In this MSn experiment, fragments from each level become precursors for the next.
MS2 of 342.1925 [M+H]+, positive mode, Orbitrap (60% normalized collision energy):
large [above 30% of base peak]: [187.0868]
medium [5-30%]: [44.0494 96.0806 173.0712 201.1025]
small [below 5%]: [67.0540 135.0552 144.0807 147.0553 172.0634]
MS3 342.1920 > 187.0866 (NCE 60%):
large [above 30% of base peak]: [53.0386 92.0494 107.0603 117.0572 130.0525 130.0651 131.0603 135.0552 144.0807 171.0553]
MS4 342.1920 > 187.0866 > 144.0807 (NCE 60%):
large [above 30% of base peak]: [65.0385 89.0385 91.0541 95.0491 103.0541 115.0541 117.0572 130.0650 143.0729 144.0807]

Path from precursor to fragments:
C18H24N5O2+ -(C7H13N3O)-> C11H11N2O+ -(CHNO)-> C10H10N+
What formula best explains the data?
C18H23N5O2
Translate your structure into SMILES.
n1c(C(C)C)noc1CN1CCC(n2c(=O)[nH]c3ccccc32)CC1
